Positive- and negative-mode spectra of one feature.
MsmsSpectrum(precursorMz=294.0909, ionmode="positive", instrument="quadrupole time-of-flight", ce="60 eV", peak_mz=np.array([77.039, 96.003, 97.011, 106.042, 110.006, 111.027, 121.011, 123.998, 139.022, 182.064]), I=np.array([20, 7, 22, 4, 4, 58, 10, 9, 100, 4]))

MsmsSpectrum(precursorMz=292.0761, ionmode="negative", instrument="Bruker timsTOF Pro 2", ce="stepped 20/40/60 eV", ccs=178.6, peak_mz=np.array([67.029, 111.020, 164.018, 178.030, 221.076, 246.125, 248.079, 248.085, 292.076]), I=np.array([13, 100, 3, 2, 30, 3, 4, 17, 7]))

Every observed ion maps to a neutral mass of 293.0836 from 294.0909 as [M+H]+; 293.0834 from 292.0761 as [M-H]-.
Formula: C13H15N3O3S. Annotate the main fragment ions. from the [M+H]+ precursor, 139.022 C7H7OS+; 121.011 C7H5S+; 111.027 C6H7S+; 97.011 C5H5S+; 96.003 C5H4S+. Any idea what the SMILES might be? CCc1ccsc1C(=O)NCCn1cnc(C(=O)O)c1. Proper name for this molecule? 1-{2-[(3-ethylthiophen-2-yl)formamido]ethyl}-1H-imidazole-4-carboxylic acid.
